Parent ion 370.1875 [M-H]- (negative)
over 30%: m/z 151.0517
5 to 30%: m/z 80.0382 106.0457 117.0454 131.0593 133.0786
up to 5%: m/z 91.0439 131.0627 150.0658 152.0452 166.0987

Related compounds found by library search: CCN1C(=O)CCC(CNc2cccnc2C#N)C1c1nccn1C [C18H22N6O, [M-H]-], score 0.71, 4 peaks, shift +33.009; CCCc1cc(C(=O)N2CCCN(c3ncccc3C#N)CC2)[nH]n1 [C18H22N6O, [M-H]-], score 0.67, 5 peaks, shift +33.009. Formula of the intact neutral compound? C19H25N5O3. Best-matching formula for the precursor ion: C19H24N5O3-. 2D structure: c1cc([N+](=O)[O-])c(C)cc1NCC1CCn2ncc(C(=O)NC(C)C)c2C1. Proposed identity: 5-{[(3-methyl-4-nitrophenyl)amino]methyl}-N-(propan-2-yl)-4H,5H,6H,7H-pyrazolo[1,5-a]pyridine-3-carboxamide. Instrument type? Bruker timsTOF Pro 2. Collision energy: 60 eV. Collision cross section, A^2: 195.1.
